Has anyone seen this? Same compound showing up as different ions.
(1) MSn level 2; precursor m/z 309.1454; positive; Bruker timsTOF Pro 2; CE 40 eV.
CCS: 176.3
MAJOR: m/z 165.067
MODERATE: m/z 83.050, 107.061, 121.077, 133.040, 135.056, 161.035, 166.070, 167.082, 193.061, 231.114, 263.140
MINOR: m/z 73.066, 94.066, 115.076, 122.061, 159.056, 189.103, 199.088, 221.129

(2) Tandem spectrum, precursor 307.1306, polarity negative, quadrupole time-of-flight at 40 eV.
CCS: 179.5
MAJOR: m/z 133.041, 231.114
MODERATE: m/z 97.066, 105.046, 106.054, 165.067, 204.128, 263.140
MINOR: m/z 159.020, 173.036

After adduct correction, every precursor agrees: 308.1381 from 309.1454 as [M+H]+, 308.1379 from 307.1306 as [M-H]-.
{"formula": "C15H20N2O5", "fragments": "from the [M+H]+ precursor, 165.067 C8H9N2O2+, 133.040 C7H5N2O+, 121.077 C7H9N2+, 107.061 C6H7N2+, 83.050 C5H7O+", "smiles": "COC(=O)Nc1ccc(NC(=O)CC(C)(C)CC(=O)O)cc1", "name": "4-({4-[(methoxycarbonyl)amino]phenyl}carbamoyl)-3,3-dimethylbutanoic acid"}
